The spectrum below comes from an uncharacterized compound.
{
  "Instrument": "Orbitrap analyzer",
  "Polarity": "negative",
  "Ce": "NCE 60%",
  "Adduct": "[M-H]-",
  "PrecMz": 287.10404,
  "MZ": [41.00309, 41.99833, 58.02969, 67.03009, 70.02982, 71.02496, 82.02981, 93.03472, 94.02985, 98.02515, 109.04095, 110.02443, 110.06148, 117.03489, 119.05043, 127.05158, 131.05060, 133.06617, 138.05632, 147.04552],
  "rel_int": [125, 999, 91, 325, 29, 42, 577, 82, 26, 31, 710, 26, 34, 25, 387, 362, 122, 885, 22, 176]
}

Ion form [M-H]-; neutral M computed as 287.10404 + 1.0073 = 288.1113.
Candidates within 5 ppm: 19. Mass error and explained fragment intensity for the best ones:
C15H16N2O4 +1.1 ppm, 99%
C13H18F2N2OS +1.8 ppm, 88%
C12H17FN2O5 -2.9 ppm, 99%
C10H17ClN6O2 +4.0 ppm, 100%
C9H17N6O3P +4.7 ppm, 99%
Tie-break: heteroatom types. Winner C15H16N2O4 (+1.1 ppm, RDBE 9); runner-up C10H17ClN6O2 needs more element kinds.
Diagnostic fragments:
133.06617 C9H9O-, loss of C6H6N2O3
119.05043 C8H7O-, loss of C7H8N2O3
109.04095 C5H5N2O-, loss of C10H10O3
82.02981 C4H4NO-, loss of C11H11NO3
41.99833 CNO-, loss of C14H15NO3; cyanate
Substructures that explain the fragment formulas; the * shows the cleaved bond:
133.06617 *C1COc2ccccc2C1
119.05043 *COc1ccccc1C*
Result: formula C15H16N2O4, SMILES C1Oc2ccccc2CC1C(=O)NC1CCC(=O)NC1=O
